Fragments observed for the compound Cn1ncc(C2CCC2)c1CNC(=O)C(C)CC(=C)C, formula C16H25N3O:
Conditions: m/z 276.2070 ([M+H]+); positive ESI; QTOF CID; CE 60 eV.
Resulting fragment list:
+++, >30%:
105.0452 [C6H5N2+] / 121.0765 [C7H9N2+] / 80.0500 [C5H6N+] / 94.0656 [C6H8N+] / 109.0765 [C6H9N2+] / 93.0577 [C6H7N+] / 122.0731 [C6H8N3+] / 106.0527 [C6H6N2+]
Ion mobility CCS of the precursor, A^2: 169.4
